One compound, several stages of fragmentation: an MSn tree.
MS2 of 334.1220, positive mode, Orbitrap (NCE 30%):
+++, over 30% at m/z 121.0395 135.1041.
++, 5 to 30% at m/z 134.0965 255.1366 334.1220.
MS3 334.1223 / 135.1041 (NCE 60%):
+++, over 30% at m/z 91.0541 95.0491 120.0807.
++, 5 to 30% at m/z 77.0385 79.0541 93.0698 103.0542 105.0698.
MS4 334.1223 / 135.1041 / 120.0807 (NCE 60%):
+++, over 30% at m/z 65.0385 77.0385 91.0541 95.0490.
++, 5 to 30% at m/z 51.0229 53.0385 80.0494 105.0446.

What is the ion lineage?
C16H20N3O3S+, minus C7H7N2O3S gives C9H13N+, minus CH3 gives C8H10N+
Q: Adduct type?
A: [M+H]+
Q: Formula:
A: C16H19N3O3S
Q: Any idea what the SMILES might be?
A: c1cc(C)c(N(CC(=O)Nc2cccnc2)S(C)(=O)=O)cc1C
